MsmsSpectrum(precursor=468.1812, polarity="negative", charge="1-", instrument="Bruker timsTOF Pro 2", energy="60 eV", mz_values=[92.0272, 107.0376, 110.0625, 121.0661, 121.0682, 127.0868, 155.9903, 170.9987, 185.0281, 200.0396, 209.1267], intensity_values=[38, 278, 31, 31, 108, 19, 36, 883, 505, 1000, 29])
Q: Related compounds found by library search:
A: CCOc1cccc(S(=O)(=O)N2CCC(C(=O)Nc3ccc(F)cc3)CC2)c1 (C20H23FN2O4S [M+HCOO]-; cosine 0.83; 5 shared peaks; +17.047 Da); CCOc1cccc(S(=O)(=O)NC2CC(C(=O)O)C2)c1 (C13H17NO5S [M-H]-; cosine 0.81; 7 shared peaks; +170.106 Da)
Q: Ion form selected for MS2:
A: [M+HCOO]-
Q: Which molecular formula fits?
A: C20H29N3O5S
Q: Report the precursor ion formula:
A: C21H30N3O7S-
Q: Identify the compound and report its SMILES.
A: CCOc1ccc(S(=O)(=O)N2CCC(C(=O)NC3C(=O)NCCC3C)CC2)cc1
